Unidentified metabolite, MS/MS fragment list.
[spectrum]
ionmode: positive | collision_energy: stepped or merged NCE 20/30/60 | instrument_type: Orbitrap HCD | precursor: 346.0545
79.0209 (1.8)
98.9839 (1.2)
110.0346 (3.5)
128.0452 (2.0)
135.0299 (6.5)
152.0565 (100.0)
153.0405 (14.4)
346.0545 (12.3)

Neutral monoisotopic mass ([M+H]+): 346.0545 - 1.0073 = 345.0472 Da
Elemental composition C10H12N5O7P (-0.6 ppm, RDBE 8), picked from 55 formulas within 5 ppm.
Working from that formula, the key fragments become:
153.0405 C5H5N4O2+, loss of C5H8NO5P
152.0565 C5H6N5O+, loss of C5H7O6P
135.0299 C5H3N4O+, loss of C5H10NO6P
110.0346 C4H4N3O+, loss of C6H9N2O6P
Cleavage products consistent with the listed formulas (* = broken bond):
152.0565 *N1C=NC2C(=O)N=C(N)N=C21
110.0346 *C1=NC(N)=NC(=O)C1*
Solution: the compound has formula C10H12N5O7P and SMILES C12N=CN(C3OC4COP(=O)(O)OC4C3O)C1=NC(N)=NC2=O.
